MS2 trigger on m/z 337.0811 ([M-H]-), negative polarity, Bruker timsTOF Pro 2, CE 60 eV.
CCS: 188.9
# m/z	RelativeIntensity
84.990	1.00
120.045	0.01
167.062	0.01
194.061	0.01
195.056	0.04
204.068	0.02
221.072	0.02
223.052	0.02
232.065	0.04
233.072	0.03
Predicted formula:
C16H13F3N2O3
Q: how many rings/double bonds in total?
10
Which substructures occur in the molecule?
amide, benzene ring, pyridine, trifluoromethyl
What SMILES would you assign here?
c1cc(OC(F)(F)F)cc(C(=O)Nc2cnc3c(c2)COCC3)c1
